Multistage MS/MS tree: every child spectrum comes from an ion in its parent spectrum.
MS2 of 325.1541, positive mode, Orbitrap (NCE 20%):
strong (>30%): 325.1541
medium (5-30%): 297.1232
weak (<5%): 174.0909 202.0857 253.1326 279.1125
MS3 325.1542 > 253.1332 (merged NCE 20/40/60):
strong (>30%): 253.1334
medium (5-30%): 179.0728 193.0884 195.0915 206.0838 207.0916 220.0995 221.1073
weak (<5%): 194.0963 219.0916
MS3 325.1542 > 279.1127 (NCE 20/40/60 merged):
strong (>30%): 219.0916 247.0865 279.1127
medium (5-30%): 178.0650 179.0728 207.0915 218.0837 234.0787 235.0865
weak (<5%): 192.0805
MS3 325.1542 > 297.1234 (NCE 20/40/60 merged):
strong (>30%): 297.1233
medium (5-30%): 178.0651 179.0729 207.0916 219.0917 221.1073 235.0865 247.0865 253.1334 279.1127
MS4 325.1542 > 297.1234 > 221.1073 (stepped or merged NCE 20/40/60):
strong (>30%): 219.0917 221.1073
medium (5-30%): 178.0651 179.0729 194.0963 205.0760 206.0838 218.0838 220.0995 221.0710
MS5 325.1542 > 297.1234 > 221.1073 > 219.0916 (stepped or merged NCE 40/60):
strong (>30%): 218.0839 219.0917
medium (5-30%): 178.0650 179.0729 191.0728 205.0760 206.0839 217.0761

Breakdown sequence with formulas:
C19H21N2O3+ -(C3H4O2)-> C16H17N2O+
C19H21N2O3+ -(C2H6O)-> C17H15N2O2+
C19H21N2O3+ -(C2H4)-> C17H17N2O3+ -(C2H4O3)-> C15H13N2+ -(H2)-> C15H11N2+
{"adduct": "[M+H]+", "formula": "C19H20N2O3", "smiles": "CCOC(=O)c1cnc2c(ccc3ccccc32)c1NCCOC"}
